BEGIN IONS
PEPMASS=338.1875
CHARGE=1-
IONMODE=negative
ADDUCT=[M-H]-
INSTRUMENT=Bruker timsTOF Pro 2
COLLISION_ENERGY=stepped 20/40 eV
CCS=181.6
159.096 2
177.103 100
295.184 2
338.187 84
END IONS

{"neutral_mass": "339.1947", "formula": "C20H25N3O2", "fragments": "177.103 C10H13N2O-", "smiles": "CCNC(=O)c1ccc(CNC(=O)NCc2ccc(CC)cc2)cc1"}
